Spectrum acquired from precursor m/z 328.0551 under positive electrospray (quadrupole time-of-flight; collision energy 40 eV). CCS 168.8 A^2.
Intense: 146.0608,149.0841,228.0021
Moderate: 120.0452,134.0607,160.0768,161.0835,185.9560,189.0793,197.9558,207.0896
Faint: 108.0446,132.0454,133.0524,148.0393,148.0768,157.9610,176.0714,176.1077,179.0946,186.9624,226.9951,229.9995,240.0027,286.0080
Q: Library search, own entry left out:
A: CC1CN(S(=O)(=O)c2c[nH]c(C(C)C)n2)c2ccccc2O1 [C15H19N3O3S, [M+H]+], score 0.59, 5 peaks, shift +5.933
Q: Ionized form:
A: [M+H]+
Q: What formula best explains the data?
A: C14H18BrNO3
Q: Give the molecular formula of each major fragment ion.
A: 228.0021 C9H11BrNO+; 207.0896 C11H13NO3+; 189.0793 C11H11NO2+; 149.0841 C9H11NO+; 146.0608 C9H8NO+
Q: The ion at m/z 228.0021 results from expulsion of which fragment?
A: C5H8O2
Q: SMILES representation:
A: CC(C)OCC(=O)N1CC(C)Oc2cc(Br)ccc21
